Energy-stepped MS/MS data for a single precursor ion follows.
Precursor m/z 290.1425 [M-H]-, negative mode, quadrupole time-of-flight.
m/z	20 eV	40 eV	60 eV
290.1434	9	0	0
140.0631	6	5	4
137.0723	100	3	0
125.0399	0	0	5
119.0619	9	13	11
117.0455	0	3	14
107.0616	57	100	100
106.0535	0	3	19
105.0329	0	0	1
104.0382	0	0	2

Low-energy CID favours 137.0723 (C7H9N2O-), whereas high-energy CID favours 107.0616 (C6H7N2-).
Elemental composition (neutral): C14H18FN5O. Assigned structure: CCc1ncnc(NCC2CCOC2c2ncc[nH]2)c1F.
